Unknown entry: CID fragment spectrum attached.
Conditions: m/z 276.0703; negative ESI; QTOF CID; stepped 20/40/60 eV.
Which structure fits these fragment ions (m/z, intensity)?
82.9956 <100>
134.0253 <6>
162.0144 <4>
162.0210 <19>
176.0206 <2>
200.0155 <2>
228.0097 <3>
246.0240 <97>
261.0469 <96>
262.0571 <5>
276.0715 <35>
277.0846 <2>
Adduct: [M-H]-
Formula: C14H15NO3S
Smiles: COc1cc(C)c(NC(=O)c2cccs2)cc1OC
